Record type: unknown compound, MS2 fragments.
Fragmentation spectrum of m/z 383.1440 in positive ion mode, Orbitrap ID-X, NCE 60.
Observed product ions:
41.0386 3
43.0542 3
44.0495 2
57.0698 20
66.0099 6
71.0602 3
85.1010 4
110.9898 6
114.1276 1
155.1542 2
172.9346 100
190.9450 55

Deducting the [M+H]+ adduct from the precursor gives 383.1440 - 1.0073 = 382.1367 Da.
Elemental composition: C17H27BrN4O, -0.3 ppm, RDBE 6.
My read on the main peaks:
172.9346 C4H2BrN2O+, loss of C13H26N2
85.1010 C6H13+, loss of C11H15BrN4O
71.0602 C3H7N2+, loss of C14H21BrN2O
57.0698 C4H9+, loss of C13H19BrN4O; butyl cation
41.0386 C3H5+, loss of C14H23BrN4O
Taken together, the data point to 4-bromo-1-tert-butyl-N-(2-cyanoethyl)-N-(2-ethylbutyl)-1H-pyrazole-3-carboxamide (C17H27BrN4O; CCC(CC)CN(CCC#N)C(=O)c1nn(C(C)(C)C)cc1Br).
